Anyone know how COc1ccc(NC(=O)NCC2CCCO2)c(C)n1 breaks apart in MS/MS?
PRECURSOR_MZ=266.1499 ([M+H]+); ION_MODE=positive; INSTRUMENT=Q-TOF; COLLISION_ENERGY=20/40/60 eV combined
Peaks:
<peaks>
165.067   1000 "C8H9N2O2+"
150.043   323 "C7H6N2O2+"
266.151   294 "C13H20N3O3+"
122.048   158 "C6H6N2O+"
105.045   106 "C6H5N2+"
133.040   106 "C7H5N2O+"
121.040   105 "C6H5N2O+"
124.064   74 "C6H8N2O+"
</peaks>
CCS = 160.5
